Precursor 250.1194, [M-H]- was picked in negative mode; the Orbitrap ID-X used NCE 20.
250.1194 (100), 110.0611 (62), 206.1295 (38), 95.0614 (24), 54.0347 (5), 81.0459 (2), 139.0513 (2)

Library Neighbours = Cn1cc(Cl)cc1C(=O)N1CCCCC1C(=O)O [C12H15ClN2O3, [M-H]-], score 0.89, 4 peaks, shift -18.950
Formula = C12H17N3O3
Fragments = 206.1295 C11H16N3O-; 110.0611 C6H8NO-; 95.0614 C5H7N2-; 54.0347 C3H4N-
Smiles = C1CCCN(C(=O)c2cc(C)nn2C)C1C(=O)O
